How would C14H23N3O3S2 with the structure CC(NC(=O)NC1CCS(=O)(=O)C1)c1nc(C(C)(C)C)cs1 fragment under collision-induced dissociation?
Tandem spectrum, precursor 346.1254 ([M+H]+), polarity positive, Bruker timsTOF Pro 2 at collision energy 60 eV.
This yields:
mz,intensity,formula
153.0614,999,C8H11NS+
152.0536,913,C8H10NS+
168.0851,748,C9H14NS+
138.0379,239,C7H8NS+
112.0224,124,C5H6NS+
155.0563,50,
154.0488,45,
170.0806,41,
125.0297,39,C6H7NS+
142.0687,26,C7H12NS+
